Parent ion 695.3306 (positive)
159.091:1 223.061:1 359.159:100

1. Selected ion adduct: [2M+Na]+
2. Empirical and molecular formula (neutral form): C18H20N6O
3. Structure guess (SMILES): CC(c1ccccn1)N(C)C(=O)Nc1ccn(Cc2ccccn2)n1
4. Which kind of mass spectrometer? Bruker timsTOF Pro 2
5. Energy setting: 20 eV
6. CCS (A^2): 257.1
